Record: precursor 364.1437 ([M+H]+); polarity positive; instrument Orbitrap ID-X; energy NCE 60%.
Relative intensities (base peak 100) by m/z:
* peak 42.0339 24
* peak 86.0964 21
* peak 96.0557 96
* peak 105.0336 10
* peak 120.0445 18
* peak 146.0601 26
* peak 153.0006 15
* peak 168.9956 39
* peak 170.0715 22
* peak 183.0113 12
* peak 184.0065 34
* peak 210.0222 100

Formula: C16H21N5O3S
Smiles: C1CCCN(S(=O)(=O)c2ccccc2C(=O)NCCn2cncn2)C1
